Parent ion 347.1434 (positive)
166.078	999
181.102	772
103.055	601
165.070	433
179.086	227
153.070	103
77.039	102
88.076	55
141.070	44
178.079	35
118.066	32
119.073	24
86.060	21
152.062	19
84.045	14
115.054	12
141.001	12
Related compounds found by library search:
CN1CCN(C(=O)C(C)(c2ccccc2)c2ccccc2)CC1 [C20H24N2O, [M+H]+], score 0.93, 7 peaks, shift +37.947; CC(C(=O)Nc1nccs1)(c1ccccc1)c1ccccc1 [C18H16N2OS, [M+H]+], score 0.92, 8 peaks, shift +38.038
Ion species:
[M+H]+
Formula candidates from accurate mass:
C9H24FN6O3PS (+2.6 ppm), C18H22N2O3S (+2.9 ppm), C16H24FO5P (+4.6 ppm); 79 CHNOPSFCl formulas within 10 ppm
Which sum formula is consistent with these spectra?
C18H22N2O3S
Proposed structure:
O=S(=O)(NCC(c1ccccc1)c1ccccc1)N1CCOCC1
Which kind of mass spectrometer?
Bruker timsTOF Pro 2
Energy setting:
40 eV
Collision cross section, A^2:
174.8
